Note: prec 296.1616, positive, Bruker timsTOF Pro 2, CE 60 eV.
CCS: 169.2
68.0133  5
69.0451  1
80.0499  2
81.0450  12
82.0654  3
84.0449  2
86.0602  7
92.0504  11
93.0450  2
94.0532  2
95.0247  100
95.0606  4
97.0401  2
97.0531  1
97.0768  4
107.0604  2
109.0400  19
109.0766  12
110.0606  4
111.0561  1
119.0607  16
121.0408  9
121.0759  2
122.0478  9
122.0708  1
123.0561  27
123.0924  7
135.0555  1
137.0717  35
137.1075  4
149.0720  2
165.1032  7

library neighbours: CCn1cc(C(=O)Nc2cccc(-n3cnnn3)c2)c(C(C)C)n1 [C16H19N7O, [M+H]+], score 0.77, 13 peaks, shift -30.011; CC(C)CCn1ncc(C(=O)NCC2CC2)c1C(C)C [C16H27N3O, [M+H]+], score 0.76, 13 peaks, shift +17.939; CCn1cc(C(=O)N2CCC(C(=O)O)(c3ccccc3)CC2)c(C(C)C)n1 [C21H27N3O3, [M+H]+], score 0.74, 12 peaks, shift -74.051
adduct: [M+H]+
formula: C14H21N3O4
fragments: 165.1032 C9H13N2O+, 137.0717 C7H9N2O+, 123.0561 C6H7N2O+, 122.0478 C6H6N2O+, 121.0408 C6H5N2O+, 119.0607 C7H7N2+, 109.0766 C6H9N2+, 92.0504 C6H6N+
name: 4-[1-ethyl-3-(propan-2-yl)-1H-pyrazole-4-carbonyl]morpholine-2-carboxylic acid
smiles: CCn1cc(C(=O)N2CCOC(C(=O)O)C2)c(C(C)C)n1
